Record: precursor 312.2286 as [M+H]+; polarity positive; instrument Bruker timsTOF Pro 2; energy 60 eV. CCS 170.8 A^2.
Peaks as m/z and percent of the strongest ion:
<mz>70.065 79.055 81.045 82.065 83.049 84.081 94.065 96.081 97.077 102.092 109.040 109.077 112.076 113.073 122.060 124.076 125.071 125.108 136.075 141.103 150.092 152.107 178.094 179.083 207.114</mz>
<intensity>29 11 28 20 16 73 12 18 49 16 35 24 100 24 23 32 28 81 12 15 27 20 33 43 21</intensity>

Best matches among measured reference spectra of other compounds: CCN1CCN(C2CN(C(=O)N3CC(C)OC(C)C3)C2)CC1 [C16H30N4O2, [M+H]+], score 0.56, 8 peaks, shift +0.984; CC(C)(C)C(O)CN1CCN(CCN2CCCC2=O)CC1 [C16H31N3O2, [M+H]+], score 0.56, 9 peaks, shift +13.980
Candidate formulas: C16H29N3O3 (+1.4 ppm), C14H26FN7 (-6.6 ppm), C16H29F4N (-7.4 ppm); 11 CHNOPSFCl formulas within 10 ppm
Molecular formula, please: C16H29N3O3
What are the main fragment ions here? 125.108 C7H13N2+; 112.076 C6H10NO+; 84.081 C5H10N+
Write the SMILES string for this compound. CCC1CN(C(=O)C2(C(=O)NC)CCC2)CCN1CCOC
Library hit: 1-[3-ethyl-4-(2-methoxyethyl)piperazine-1-carbonyl]-N-methylcyclobutane-1-carboxamide
